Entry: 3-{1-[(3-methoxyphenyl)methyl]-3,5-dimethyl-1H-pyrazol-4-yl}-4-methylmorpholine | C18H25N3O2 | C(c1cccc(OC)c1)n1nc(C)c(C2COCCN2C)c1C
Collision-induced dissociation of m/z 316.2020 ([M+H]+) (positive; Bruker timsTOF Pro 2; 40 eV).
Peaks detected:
Dominant | 121.065
Intermediate | 91.054 77.039
Minor | 164.119 109.076
CCS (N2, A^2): 180.1
